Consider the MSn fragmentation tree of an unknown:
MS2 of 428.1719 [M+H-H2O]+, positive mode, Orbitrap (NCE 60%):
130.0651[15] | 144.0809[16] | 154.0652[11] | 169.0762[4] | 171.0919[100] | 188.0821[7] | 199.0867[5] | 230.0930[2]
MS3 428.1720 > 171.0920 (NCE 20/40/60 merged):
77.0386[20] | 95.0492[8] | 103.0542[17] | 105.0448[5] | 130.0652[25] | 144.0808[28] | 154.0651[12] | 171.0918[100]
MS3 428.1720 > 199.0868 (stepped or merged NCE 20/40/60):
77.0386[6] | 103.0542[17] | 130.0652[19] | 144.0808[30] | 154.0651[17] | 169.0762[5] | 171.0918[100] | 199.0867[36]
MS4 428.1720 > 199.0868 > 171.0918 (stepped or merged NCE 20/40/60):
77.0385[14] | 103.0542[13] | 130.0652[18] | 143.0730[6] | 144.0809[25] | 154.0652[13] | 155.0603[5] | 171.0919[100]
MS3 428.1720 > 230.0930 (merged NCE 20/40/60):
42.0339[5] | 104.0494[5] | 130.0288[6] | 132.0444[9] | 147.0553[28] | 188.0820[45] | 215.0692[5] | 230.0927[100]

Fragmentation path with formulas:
C24H22N5O3+ -(C13H11N3O3)-> C11H11N2+
C24H22N5O3+ -(C12H11N3O2)-> C12H11N2O+ -(CO)-> C11H11N2+
C24H22N5O3+ -(C12H10N2O)-> C12H12N3O2+
1. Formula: C24H23N5O4
2. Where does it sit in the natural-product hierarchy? Alkaloids / Anthranilic acid alkaloids / Quinazoline alkaloids
3. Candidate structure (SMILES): CC1NC2N(C1=O)c1ccccc1C2(O)CC1C(=O)NC(C)c2nc3ccccc3c(=O)n21
4. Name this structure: Fumiquinazoline a
